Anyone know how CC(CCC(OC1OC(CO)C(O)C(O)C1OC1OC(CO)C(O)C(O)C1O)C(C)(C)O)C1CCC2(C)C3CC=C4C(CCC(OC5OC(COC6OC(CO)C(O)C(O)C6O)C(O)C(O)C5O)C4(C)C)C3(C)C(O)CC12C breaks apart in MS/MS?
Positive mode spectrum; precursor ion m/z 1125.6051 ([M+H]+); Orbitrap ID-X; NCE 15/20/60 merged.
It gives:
85.0282 999 C4H5O2+
145.0495 892 C6H9O4+
325.1143 689 C12H21O10+
423.3637 536
163.0602 524 C6H11O5+
441.3741 516
95.0853 445
127.0390 400 C6H7O3+
119.0855 388
81.0697 378
105.0698 341
109.1011 319
